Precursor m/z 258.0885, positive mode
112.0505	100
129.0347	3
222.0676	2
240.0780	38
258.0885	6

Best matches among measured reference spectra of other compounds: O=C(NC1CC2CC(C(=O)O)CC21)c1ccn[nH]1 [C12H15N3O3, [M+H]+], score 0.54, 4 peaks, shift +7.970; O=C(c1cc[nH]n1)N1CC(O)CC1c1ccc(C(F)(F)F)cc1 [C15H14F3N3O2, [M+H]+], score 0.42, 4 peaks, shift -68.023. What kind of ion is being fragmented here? [M+H]+. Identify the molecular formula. C10H12FN3O4. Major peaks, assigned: 240.0780 C10H11FN3O3+; 129.0347 C6H6FO2+; 112.0505 C4H6N3O+. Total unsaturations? 6. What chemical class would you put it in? Nucleoside and nucleotide analogues / Cyclopentyl nucleosides. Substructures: alcohol, pyrimidine. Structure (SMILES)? Nc1ccn(C2C(F)=C(CO)C(O)C2O)c(=O)n1. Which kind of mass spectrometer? Orbitrap ID-X. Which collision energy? 20% (normalized).
